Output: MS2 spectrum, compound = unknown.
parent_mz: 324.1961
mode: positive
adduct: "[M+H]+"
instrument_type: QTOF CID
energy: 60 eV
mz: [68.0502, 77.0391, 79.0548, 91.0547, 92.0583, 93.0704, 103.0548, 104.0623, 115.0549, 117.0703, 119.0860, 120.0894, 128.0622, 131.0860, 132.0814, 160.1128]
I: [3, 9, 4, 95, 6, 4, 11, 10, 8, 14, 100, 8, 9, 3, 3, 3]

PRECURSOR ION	C21H26NO2+
FRAGMENTS	128.0622 C10H8+, 119.0860 C9H11+, 117.0703 C9H9+, 115.0549 C9H7+, 104.0623 C8H8+, 103.0548 C8H7+, 91.0547 C7H7+, 77.0391 C6H5+
FORMULA	C21H25NO2
RDBE	10
GROUPS	amide; alcohol; benzene ring; pyrrolidine
SMILES	Cc1ccc(C)c(CC(=O)N2CCC(CO)(c3ccccc3)C2)c1
